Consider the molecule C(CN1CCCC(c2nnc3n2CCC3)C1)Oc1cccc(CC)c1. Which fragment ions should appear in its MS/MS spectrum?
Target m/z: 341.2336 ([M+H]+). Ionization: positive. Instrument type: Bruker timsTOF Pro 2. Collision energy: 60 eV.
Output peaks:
tall, over 30%:
164.1193 [C9H14N3+] 136.0880 [C7H10N3+] 121.0658 [C8H9O+]
medium, 5 to 30%:
192.1394 [C12H18NO+] 176.1194 [C10H14N3+] 162.1035 [C9H12N3+] 149.0966 [C10H13O+] 148.0881 [C8H10N3+] 123.0814 [C8H11O+] 110.0971 [C7H12N+] 110.0721 [C5H8N3+] 105.0708 [C8H9+] 103.0549 [C8H7+] 93.0704 [C7H9+] 91.0549 [C7H7+] 77.0393 [C6H5+]
